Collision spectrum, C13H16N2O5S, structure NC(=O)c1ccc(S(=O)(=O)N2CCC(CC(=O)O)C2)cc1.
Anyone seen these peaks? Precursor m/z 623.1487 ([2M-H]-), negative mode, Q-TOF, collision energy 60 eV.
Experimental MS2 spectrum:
311.0709[1.00]; 184.0078[0.65]; 267.0812[0.50]; 136.0414[0.14]; 135.0569[0.10]; 203.1194[0.09]; 147.0563[0.08]; 120.0455[0.08]; 148.0438[0.04]; 224.0754[0.03]
Ion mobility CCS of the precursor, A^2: 229.9
